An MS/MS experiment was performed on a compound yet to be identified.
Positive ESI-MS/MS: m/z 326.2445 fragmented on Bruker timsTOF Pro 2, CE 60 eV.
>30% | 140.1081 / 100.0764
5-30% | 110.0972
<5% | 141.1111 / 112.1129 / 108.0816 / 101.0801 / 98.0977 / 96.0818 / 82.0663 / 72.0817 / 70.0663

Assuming [M+H]+, subtracting the adduct gives 326.2445 - 1.0073 = 325.2372 Da for the neutral.
Formula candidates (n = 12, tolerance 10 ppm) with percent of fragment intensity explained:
C10H31N9OS 0.0 ppm, 62%
C17H31N3O3 +2.1 ppm, 92%
C11H32N7O2P +5.3 ppm, 62%
Best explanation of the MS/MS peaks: C17H31N3O3 (+2.1 ppm, RDBE 4).
Which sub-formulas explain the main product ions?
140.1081 C8H14NO+, loss of C9H18N2O2
112.1129 C7H14N+, loss of C10H18N2O3
110.0972 C7H12N+, loss of C10H20N2O3
100.0764 C5H10NO+, loss of C12H22N2O2; methylene-morpholinium
Give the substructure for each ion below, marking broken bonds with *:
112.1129 *CC1CCN(C(*)C)C1
110.0972 *CC1CCN(C(*)C)C1
ID: CC(C(=O)NCC1CCCO1)N1CCC(CN2CCOCC2)C1  FORMULA: C17H31N3O3
